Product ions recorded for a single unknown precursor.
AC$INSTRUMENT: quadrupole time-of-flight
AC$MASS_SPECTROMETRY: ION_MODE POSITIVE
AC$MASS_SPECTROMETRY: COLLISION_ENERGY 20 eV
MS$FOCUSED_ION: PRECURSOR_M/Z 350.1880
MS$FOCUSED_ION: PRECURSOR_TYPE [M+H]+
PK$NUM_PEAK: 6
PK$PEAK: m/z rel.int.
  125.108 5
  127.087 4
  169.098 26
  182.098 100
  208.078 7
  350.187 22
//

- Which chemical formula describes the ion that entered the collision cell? C18H25FN3O3+
- Fragment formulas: 208.078 C11H11FNO2+, 182.098 C10H13FNO+, 125.108 C7H13N2+
- If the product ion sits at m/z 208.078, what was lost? C7H14N2O
- Determine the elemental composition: C18H24FN3O3
- Degree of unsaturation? 8
- Propose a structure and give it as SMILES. CC(=O)N1CCC(NC(=O)N2CCOC(c3ccccc3F)C2)CC1
